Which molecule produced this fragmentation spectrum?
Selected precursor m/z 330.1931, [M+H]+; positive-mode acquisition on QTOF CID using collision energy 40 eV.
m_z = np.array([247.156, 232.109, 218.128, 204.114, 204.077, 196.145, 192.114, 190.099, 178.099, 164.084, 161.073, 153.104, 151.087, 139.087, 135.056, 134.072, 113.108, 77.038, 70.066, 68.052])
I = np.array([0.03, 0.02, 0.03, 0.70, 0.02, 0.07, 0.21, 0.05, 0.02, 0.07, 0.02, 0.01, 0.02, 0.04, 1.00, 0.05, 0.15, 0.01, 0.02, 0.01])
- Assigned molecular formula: C17H23N5O2
- Write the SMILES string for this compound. C#CCNC(=O)CN1CCCN(C(=O)c2n[nH]c3c2CCC3)CC1
